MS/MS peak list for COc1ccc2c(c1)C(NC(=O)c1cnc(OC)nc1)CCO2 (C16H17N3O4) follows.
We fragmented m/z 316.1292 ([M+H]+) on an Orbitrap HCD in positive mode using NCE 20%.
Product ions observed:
316.1298:31 204.1385:2 178.0865:28 163.0755:22 154.0612:100 139.0503:14 84.0444:2
